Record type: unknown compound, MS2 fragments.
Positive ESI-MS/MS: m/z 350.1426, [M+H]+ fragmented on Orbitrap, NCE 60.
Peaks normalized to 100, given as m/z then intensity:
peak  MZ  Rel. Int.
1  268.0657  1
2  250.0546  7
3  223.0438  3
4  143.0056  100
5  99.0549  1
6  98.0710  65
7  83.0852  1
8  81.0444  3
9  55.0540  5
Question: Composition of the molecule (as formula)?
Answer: C18H21ClFN3O
Question: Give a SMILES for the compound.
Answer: Cc1cc(NC(=O)Cc2ccc(F)c(Cl)c2)n(C2CCCCC2)n1
